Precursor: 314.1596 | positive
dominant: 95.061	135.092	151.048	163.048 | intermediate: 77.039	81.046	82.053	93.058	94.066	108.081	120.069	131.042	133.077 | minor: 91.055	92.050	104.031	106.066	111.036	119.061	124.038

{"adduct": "[M+H]+", "formula": "C14H18F3N5", "fragments": "163.048 C6H6F3N2+, 151.048 C5H6F3N2+, 135.092 C8H11N2+, 131.042 C5H5F2N2+, 95.061 C5H7N2+", "smiles": "N1(Cc2nccn2CC(F)(F)F)CCCC1c1cnn(C)c1", "name": "1-methyl-4-(1-{[1-(2,2,2-trifluoroethyl)-1H-imidazol-2-yl]methyl}pyrrolidin-2-yl)-1H-pyrazole", "instrument": "Bruker timsTOF Pro 2", "collision_energy": "60 eV", "ccs": "166.3"}
